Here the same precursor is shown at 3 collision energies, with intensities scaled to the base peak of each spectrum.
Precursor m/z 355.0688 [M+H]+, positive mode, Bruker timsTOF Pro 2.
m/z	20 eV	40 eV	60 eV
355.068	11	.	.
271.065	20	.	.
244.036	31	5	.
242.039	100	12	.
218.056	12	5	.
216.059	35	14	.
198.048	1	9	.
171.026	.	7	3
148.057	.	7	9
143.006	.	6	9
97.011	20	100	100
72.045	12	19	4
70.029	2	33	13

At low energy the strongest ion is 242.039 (C11H10ClFNO2+), but at high energy 97.011 (C5H5S+) outgrows it.
Fragments	271.065 C12H13ClFN2O2+, 242.039 C11H10ClFNO2+, 216.059 C10H12ClFNO+, 97.011 C5H5S+, 72.045 C3H6NO+, 70.029 C3H4NO+
Formula	C16H16ClFN2O2S
Smiles	O=C(NCc1cccs1)N1CCOC(c2ccc(F)c(Cl)c2)C1
